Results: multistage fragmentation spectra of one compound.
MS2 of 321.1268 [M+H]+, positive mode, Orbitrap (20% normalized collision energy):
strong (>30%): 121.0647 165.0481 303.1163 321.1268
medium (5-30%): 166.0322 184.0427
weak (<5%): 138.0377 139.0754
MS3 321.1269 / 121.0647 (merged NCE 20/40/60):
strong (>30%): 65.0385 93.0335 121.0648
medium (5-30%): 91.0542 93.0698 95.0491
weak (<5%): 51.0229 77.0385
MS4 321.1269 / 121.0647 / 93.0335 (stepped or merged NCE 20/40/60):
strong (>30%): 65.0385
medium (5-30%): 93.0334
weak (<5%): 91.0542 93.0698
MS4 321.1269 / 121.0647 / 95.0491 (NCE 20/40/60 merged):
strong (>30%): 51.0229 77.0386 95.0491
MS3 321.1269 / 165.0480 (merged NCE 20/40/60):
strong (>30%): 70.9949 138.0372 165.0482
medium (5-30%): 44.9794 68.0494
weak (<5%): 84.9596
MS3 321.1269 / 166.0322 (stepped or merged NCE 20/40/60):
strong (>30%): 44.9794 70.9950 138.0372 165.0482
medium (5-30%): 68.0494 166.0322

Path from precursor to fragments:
C16H21N2O3S+, minus C8H12N2O2S gives C8H9O+, minus C2H4 gives C6H5O+
C16H21N2O3S+, minus C8H12N2O2S gives C8H9O+, minus C2H2 gives C6H7O+
C16H21N2O3S+, minus C8H12O3 gives C8H9N2S+
C16H21N2O3S+, minus C8H13NO2 gives C8H8NOS+
Write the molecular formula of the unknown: C16H20N2O3S. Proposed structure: O=C(Cc1csc(C2CC2)n1)NC1C2CCC(C2)C1C(=O)O.
